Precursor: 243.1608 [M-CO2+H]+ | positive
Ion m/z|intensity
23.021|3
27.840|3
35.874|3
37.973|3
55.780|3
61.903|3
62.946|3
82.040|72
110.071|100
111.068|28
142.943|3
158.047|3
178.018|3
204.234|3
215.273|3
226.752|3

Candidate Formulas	C15H18N4O2 (+1.3 ppm), C14H22O6 (+6.0 ppm), C11H24ClFN2O3 (-9.1 ppm); 24 CHNOPSFCl formulas within 10 ppm
Formula	C15H18N4O2
Smiles	CCn1cc(CN2CCc3ccccc3C2C(=O)O)nn1
Instrument	Bruker timsTOF Pro 2
Collision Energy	40 eV
Ccs	157.8
